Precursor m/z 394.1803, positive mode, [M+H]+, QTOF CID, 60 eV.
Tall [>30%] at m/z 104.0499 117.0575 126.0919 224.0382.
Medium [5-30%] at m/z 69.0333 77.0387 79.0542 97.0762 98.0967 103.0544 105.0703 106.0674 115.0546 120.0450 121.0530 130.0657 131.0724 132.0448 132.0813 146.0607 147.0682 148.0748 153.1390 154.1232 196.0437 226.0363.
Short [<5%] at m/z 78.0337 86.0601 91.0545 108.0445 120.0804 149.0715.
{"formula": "C19H27N3O4S", "smiles": "c1c(C(=O)NCCC(CC)N2CCCC2=O)cccc1N1CCCS1(=O)=O"}
